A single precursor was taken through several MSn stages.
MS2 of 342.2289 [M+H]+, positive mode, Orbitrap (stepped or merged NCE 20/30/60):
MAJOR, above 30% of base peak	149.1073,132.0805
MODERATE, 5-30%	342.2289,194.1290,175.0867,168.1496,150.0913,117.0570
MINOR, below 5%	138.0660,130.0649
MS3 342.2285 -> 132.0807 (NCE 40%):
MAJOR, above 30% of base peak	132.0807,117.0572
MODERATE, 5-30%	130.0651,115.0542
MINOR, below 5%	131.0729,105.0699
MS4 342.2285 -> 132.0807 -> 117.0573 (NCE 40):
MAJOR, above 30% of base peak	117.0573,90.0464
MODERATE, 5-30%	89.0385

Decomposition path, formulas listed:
C19H28N5O+ -(C10H18N4O)-> C9H10N+ -(CH3)-> C8H7N+
formula: C19H27N5O
smiles: C1Cc2cccnc2C(NC(=O)Nc2cnn(CC(C)C)c2CC)C1
